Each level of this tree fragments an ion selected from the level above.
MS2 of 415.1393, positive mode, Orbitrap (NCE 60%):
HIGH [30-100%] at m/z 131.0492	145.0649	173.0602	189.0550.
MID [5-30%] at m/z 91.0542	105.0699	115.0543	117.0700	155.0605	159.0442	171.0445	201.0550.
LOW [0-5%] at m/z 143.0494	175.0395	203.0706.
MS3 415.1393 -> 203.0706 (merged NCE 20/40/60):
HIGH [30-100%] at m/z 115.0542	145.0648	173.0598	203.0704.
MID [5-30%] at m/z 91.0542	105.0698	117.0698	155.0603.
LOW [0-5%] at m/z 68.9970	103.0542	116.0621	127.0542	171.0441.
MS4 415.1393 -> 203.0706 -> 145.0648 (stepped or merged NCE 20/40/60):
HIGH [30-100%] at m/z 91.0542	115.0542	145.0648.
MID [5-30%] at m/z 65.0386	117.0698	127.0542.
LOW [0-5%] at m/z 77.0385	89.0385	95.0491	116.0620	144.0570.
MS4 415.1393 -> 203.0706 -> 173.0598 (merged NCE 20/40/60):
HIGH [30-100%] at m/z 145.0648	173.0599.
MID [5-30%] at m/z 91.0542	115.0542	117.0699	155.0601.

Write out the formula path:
C22H23O8+ -(C10H12O5)-> C12H11O3+ -(C2H2O2)-> C10H9O+
C22H23O8+ -(C10H12O5)-> C12H11O3+ -(CH2O)-> C11H9O2+
1. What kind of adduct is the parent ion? [M+H]+
2. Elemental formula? C22H22O8
3. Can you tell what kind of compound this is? Lignan lactones
4. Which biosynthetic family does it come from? Shikimates and Phenylpropanoids / Lignans
5. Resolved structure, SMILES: COc1cc(C2c3cc4c(c(O)c3CC3COC(=O)C32)OCO4)cc(OC)c1OC
6. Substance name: beta-Peltatin
7. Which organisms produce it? Podophyllum peltatum, Sinopodophyllum hexandrum, Linum flavum and 29 more
